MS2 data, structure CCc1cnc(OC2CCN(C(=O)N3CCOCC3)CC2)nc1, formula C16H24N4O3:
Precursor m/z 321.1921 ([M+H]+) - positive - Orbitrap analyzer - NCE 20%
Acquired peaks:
above 30% of base peak: 197.1284 [C10H17N2O2+]
5-30%: 110.0597 [C6H8NO+], 114.0547 [C5H8NO2+], 125.0706 [C6H9N2O+]
below 5%: 143.0813 [C6H11N2O2+]
